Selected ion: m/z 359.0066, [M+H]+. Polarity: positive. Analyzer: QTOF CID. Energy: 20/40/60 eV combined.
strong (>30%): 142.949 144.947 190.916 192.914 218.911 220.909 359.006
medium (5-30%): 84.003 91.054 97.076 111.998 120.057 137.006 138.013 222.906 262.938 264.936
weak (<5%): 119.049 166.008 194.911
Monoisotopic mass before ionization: 357.9987. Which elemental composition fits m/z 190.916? C5H4BrOS+. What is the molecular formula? C13H15BrN2O3S. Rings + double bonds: 7. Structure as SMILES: c1(C)cc(C)n(S(=O)(=O)c2cc(Br)ccc2OCC)n1.
